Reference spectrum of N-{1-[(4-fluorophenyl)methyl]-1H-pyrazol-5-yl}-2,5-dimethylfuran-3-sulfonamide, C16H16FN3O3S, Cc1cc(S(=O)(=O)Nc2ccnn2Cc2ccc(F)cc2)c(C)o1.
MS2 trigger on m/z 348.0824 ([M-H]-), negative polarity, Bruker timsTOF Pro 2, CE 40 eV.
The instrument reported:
81.0323 49
94.0414 13 C4H4N3-
95.0494 22 C6H7O-
132.0558 6
144.9951 9 C5H5O3S-
149.0524 8
159.0120 10 C6H7O3S-
174.0670 66
188.0626 8 C10H7FN3-
189.0703 15
190.0785 100 C10H9FN3-
348.0818 40 C16H15FN3O3S-
